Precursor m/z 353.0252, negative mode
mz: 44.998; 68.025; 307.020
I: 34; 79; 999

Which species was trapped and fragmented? [M+HCOO]-. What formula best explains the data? C12H13BrN4O. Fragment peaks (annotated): 307.020 C12H12BrN4O-; 68.025 C2H2N3-. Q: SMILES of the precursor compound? CC(CNC(=O)c1cccc(Br)c1)n1cncn1. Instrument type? Orbitrap ID-X. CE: NCE 15%.
